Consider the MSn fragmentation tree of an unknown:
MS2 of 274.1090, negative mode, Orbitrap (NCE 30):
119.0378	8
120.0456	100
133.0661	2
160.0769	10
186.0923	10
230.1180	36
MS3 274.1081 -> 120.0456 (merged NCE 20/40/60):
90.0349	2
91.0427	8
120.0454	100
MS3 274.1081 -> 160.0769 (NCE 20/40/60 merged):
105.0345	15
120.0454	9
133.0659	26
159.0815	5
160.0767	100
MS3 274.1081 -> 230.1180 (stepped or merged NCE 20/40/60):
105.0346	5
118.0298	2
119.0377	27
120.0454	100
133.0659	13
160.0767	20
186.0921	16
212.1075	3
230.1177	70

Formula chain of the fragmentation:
C15H16NO4- -(C8H10O3)-> C7H6NO-
C15H16NO4- -(C5H6O3)-> C10H10NO-
C15H16NO4- -(CO2)-> C14H16NO2-
Question: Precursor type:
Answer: [M-H]-
Question: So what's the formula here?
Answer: C15H17NO4
Question: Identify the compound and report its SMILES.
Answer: CC(O)C=CC1OC(=O)CC1Nc1ccc(C=O)cc1
Question: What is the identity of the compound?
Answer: Obscurolide A2
